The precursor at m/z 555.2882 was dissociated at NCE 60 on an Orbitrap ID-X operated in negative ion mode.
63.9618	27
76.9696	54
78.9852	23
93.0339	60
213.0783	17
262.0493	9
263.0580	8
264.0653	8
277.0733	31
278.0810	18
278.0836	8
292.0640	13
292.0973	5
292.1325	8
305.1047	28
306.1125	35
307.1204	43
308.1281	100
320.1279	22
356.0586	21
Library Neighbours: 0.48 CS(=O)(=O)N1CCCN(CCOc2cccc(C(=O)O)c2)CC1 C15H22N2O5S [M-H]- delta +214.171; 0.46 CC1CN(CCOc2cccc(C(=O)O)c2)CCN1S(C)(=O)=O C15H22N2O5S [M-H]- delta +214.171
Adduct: [M-H]-
Neutral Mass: 556.2971
Formula: C31H44N2O5S
Class: Organooxygen compounds / Carbonyl compounds
Smiles: CCCCc1oc2ccc(NS(C)(=O)=O)cc2c1C(=O)c1ccc(OCCCN(CCCC)CCCC)cc1
Name: Dronedarone
